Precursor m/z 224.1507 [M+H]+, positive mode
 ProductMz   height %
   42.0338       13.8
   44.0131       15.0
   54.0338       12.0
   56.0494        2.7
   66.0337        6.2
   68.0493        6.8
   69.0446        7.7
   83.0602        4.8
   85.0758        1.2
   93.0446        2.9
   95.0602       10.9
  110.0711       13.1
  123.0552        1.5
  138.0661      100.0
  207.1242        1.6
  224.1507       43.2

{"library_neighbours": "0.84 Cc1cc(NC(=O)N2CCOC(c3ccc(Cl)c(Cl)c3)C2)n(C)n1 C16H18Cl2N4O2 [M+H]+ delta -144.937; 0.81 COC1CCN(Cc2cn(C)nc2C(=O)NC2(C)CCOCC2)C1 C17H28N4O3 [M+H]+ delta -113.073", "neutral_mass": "223.1433", "candidate_formulas": "C10H17N5O (+0.5 ppm), C7H18FN5O2 (-4.6 ppm)", "formula": "C10H17N5O", "fragments": "138.0661 C6H8N3O+, 44.0131 CH2NO+, 42.0338 C2H4N+", "smiles": "Cn1cc(CN2CCC(N)C2)c(C(N)=O)n1", "instrument": "Orbitrap ID-X, MSn scans merged into one pseudo-MS2", "collision_energy": "stepped or merged NCE 20/30/40/60"}
